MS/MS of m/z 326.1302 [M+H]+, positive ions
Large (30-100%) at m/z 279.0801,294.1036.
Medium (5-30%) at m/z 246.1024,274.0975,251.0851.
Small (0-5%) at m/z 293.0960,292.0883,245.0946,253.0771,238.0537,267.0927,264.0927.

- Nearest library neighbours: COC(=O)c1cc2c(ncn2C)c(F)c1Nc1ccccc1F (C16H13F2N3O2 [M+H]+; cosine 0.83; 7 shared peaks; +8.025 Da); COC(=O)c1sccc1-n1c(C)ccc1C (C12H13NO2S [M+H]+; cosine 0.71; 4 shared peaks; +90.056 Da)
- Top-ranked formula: C18H16FN3O2
- Elemental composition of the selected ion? C18H17FN3O2+
- What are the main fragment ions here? 294.1036 C17H13FN3O+, 274.0975 C17H12N3O+, 246.1024 C16H12N3+
- SMILES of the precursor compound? COC(=O)c1cnc2nc(C)ccc2c1Nc1cc(F)ccc1C
- MS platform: Orbitrap ID-X
- Collision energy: NCE 60
